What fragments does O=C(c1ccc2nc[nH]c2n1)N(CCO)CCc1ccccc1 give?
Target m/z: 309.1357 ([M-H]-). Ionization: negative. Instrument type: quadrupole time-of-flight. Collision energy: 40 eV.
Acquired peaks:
DOMINANT: m/z 118.041 [C6H4N3-]
INTERMEDIATE: m/z 117.034 / 173.046 [C8H5N4O-] / 187.062 [C9H7N4O-] / 205.073 [C9H9N4O2-] / 219.122
MINOR: m/z 131.049 [C9H7O-] / 309.136 [C17H17N4O2-]
Ion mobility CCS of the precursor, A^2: 175.3
